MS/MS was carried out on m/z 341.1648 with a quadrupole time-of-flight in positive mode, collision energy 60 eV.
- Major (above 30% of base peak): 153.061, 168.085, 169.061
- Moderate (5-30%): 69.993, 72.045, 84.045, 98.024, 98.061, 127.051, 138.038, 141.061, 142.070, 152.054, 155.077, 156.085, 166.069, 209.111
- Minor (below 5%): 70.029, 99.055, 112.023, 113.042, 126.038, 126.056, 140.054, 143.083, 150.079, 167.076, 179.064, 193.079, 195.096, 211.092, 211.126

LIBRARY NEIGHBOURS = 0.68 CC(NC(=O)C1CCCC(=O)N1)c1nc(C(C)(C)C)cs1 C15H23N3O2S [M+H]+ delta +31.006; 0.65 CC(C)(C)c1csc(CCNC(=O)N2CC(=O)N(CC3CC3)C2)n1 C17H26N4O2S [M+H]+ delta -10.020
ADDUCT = [M+H]+
CANDIDATE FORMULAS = C15H24N4O3S (+1.8 ppm), C12H22F6N2O2 (-3.0 ppm), C20H21FN2O2 (-3.5 ppm), C9H25N8O2PS (+4.8 ppm); 46 CHNOPSFCl formulas within 10 ppm
FORMULA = C15H24N4O3S
FRAGMENTS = 169.061 C7H9N2O3+; 168.085 C9H14NS+; 153.061 C8H11NS+; 152.054 C8H10NS+; 69.993 C2NO2+
SMILES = CC(C)(C)c1csc(C2CN(CCC(=O)NC(N)=O)CCO2)n1
NAME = {3-[2-(4-tert-butyl-1,3-thiazol-2-yl)morpholin-4-yl]propanoyl}urea
